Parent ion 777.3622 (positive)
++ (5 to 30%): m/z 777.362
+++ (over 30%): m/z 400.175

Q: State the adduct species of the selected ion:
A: [2M+Na]+
Q: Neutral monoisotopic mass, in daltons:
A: 377.1852
Q: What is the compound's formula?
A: C21H23N5O2
Q: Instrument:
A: Bruker timsTOF Pro 2
Q: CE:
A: 20 eV
Q: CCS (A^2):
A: 278.8
